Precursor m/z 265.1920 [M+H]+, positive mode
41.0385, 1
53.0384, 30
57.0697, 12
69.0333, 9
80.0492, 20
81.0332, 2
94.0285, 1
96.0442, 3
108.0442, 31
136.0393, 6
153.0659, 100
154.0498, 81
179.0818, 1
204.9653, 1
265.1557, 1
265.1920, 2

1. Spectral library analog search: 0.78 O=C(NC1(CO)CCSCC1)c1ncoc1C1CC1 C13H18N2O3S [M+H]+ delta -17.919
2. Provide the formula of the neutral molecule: C15H24N2O2
3. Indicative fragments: 57.0697 = butyl cation
4. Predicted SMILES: CC(C)(C)CC(C)(C)NC(=O)c1ncoc1C1CC1
5. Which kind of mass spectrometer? Orbitrap ID-X
6. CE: merged NCE 15/20/60
